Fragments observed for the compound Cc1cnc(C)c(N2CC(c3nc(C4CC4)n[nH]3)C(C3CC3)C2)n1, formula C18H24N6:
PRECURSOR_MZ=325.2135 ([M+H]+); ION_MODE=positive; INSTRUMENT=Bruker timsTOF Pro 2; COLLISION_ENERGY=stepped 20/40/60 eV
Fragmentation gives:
[80.0500, 29]
[107.0609, 85]
[110.0720, 27]
[123.0816, 26]
[136.0873, 157]
[148.0875, 81]
[160.0879, 53]
[174.1034, 77]
[190.1348, 249]
[202.1348, 68]
[216.1500, 65]
[325.2144, 999]
CCS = 180.4
